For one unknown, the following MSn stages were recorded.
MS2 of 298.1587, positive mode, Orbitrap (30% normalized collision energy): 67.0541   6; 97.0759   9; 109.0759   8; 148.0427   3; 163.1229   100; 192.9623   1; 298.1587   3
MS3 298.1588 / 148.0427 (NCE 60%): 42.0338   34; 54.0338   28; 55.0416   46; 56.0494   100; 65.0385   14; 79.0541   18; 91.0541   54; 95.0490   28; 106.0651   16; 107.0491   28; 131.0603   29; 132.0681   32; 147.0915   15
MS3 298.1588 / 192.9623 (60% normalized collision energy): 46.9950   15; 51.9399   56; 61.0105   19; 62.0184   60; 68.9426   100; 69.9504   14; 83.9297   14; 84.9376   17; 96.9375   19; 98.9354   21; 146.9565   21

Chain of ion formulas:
C14H24N3O2S+, minus C9H14N2 gives C5H10NO2S+
1. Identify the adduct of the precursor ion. [M+H]+
2. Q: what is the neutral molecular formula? C14H23N3O2S
3. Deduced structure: Cn1cc(CN2CCS(=O)(=O)CC2)c(C2CCCC2)n1
